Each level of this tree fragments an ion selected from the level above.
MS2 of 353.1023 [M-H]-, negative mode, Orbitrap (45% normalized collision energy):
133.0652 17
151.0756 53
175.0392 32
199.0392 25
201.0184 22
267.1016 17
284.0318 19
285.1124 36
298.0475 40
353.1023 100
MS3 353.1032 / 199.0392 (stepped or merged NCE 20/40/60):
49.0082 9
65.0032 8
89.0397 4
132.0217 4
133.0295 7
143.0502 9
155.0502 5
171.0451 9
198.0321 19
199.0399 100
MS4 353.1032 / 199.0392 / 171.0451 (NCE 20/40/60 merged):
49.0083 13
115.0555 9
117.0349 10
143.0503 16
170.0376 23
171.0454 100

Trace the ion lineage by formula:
C20H17O6-, minus C8H10O3 gives C12H7O3-, minus CO gives C11H7O2-
1. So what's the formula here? C20H18O6
2. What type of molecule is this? Phenylpropanoids and polyketides > Isoflavonoids
3. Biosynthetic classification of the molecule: Shikimates and Phenylpropanoids > Isoflavonoids > Isoflavones
4. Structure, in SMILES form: CC(C)=CCc1c(O)cc(O)c2c(=O)c(-c3ccc(O)cc3O)coc12
5. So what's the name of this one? 2,3-Dehydrokievitone
